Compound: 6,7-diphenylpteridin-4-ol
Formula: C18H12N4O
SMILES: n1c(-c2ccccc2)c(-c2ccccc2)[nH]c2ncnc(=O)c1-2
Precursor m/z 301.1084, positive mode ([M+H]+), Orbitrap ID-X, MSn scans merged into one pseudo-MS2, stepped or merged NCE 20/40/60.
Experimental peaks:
**big peaks, 30-100%** 301.108 [C18H13N4O+]
**mid-size peaks, 5-30%** 204.081,223.062 [C12H7N4O+],195.066 [C11H7N4+],104.049,153.045,163.054
**small peaks, 0-5%** 219.092,246.103,170.071,141.045,203.073,165.070,51.023,176.062,192.081
